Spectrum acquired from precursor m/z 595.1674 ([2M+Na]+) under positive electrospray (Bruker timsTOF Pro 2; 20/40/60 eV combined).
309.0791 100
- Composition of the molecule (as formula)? C14H14N4OS
